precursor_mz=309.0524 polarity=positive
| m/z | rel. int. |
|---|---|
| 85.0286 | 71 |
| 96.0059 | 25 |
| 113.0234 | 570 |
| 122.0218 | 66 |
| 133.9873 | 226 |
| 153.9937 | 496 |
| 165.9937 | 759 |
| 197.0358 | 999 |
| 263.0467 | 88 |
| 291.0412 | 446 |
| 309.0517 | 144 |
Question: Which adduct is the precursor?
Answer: [M+H]+
Question: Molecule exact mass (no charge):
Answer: 308.0442
Question: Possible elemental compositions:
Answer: C11H11F3N2O3S (+2.8 ppm), C17H12N2S2 (+3.0 ppm), C10H14Cl2F4N2 (-6.1 ppm), C8H18ClFN2O3S2 (+6.4 ppm), C9H19F2O3PS2 (-9.8 ppm); 81 CHNOPSFCl formulas within 10 ppm
Question: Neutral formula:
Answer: C11H11F3N2O3S
Question: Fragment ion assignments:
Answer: 291.0412 C11H10F3N2O2S+; 263.0467 C10H10F3N2OS+; 133.9873 C4H2F2NS+; 113.0234 C5H5O3+; 85.0286 C4H5O2+
Question: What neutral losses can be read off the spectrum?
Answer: H2O (water) to 291.0412, CH2O2 (formic acid (or H2O + CO)) to 263.0467
Question: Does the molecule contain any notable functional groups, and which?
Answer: carboxylic acid; amide; thiazole; trifluoromethyl
Question: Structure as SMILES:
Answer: CN(Cc1nc(C(F)(F)F)cs1)C(=O)C1CC1C(=O)O
Question: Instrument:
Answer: Bruker timsTOF Pro 2
Question: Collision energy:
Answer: 20/40/60 eV combined
